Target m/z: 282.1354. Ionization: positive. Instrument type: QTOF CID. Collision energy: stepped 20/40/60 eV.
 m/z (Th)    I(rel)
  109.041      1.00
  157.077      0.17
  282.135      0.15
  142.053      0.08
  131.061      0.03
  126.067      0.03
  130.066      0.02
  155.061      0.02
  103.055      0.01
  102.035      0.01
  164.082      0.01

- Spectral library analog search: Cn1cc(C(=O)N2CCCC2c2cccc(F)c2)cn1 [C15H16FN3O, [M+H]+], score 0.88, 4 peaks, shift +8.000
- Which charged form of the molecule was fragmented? [M+H]+
- Neutral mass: 281.1277
- Formulas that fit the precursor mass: C15H15N5O (+1.6 ppm), C11H23NO5S (-5.6 ppm), C12H21F2NO2S (+7.2 ppm), C10H21FN3O3P (-8.3 ppm), C9H20ClN5O3 (+9.4 ppm); 17 CHNOPSFCl formulas within 10 ppm
- State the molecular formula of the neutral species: C15H15N5O
- Main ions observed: 157.077 C10H9N2+; 142.053 C9H6N2+; 131.061 C8H7N2+; 126.067 C5H8N3O+; 109.041 C5H5N2O+
- Functional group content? amide; aniline nitrogen; nitrile; benzene ring; pyrazole
- Substance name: 3-{[1-(1-methyl-1H-pyrazole-3-carbonyl)azetidin-3-yl]amino}benzonitrile
- Output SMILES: Cn1ccc(C(=O)N2CC(Nc3cccc(C#N)c3)C2)n1
